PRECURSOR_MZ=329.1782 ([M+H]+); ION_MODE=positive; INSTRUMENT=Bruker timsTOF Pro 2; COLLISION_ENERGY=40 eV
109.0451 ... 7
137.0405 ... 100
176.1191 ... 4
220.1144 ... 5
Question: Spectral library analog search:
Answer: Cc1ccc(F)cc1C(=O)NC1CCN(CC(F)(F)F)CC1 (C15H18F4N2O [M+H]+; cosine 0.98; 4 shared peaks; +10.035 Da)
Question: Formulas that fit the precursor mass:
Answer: C17H28O4S (+0.3 ppm), C18H21FN4O (+3.0 ppm), C19H30Cl2 (-4.7 ppm), C15H25FN4OS (-7.3 ppm), C9H25ClN8O3 (-8.8 ppm); 38 CHNOPSFCl formulas within 10 ppm
Question: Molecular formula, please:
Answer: C18H21FN4O
Question: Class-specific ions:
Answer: 109.0451 = fluorobenzyl
Question: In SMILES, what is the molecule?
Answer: Cc1cccc(C(=O)N2CCC(n3ncc4c3CNC4)CC2)c1F
